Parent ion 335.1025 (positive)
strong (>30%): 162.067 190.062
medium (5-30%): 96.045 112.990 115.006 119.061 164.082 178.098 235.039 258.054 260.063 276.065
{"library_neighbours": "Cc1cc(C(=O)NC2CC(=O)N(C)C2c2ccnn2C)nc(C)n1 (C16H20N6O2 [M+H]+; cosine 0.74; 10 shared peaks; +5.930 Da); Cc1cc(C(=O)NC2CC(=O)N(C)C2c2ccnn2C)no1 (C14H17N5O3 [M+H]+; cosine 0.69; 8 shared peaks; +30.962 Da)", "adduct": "[M+H]+", "formula": "C14H15ClN6O2", "smiles": "CN1C(=O)CC(NC(=O)c2ncncc2Cl)C1c1ccnn1C", "name": "5-chloro-N-[(2R,3R)-1-methyl-2-(1-methyl-1H-pyrazol-5-yl)-5-oxopyrrolidin-3-yl]pyrimidine-4-carboxamide", "instrument": "Bruker timsTOF Pro 2", "collision_energy": "40 eV", "ccs": "180.4"}
